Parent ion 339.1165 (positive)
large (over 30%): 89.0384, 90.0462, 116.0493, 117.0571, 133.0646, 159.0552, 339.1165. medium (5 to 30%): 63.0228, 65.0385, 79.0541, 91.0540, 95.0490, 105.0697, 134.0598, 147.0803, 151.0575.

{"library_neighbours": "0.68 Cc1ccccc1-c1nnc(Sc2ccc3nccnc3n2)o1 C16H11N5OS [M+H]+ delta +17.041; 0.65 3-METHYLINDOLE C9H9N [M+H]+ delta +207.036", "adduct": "[M+H]+", "neutral_mass": "338.1089", "candidate_formulas": "C13H23ClF4OS (-0.6 ppm), C19H18N2O2S (+1.0 ppm), C8H21ClF2N6O2S (-3.3 ppm); 40 CHNOPSFCl formulas within 5 ppm", "formula": "C19H18N2O2S", "fragments": "159.0552 C9H7N2O+, 90.0462 C7H6+, 89.0384 C7H5+", "rdbe": "12", "groups": "ketone; thioether; benzene ring", "smiles": "Cc1ccc(C)c(C(=O)CSc2nnc(-c3ccccc3C)o2)c1", "name": "1-(2,5-dimethylphenyl)-2-{[5-(2-methylphenyl)-1,3,4-oxadiazol-2-yl]sulfanyl}ethanone", "instrument": "Orbitrap ID-X, MSn scans merged into one pseudo-MS2", "collision_energy": "NCE 20/30/40/60 merged"}
